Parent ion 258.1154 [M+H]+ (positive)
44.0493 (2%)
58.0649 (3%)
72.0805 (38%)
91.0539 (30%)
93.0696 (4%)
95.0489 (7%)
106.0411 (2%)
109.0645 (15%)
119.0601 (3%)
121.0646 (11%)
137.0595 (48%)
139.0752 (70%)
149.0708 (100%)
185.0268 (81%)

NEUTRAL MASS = 257.1086
FORMULA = C12H19NO3S
SMILES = c1cc(S(=O)(=O)N(CC)CC)cc(C)c1OC
NAME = N,N-diethyl-4-methoxy-3-methylbenzenesulfonamide
INSTRUMENT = Orbitrap ID-X
COLLISION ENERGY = NCE 30%
